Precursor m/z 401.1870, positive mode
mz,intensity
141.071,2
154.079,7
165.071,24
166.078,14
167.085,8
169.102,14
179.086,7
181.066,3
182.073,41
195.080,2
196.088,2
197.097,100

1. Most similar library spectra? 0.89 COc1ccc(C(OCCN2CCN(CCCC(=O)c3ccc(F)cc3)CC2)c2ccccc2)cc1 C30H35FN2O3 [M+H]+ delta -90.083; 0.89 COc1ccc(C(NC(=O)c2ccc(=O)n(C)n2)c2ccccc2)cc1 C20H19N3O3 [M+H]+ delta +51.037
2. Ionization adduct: [M+H]+
3. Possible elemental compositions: C19H29ClF4O2 (+1.3 ppm), C25H24N2O3 (+2.6 ppm), C20H25ClN6O (+4.7 ppm), C12H26F2N8O3S (-4.8 ppm), C18H29FN4OS2 (+7.6 ppm); 107 CHNOPSFCl formulas within 10 ppm
4. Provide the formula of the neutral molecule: C25H24N2O3
5. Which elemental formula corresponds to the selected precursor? C25H25N2O3+
6. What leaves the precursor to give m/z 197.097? C11H12N2O2
7. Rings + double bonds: 15
8. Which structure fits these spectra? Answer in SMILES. c1cc(OC)cc(C(NC(=O)c2ccc3c(c2)CCC(=O)N3C)c2ccccc2)c1
9. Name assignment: N-[(3-methoxyphenyl)(phenyl)methyl]-1-methyl-2-oxo-1,2,3,4-tetrahydroquinoline-6-carboxamide
10. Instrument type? Bruker timsTOF Pro 2
11. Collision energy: 40 eV
12. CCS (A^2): 207.6
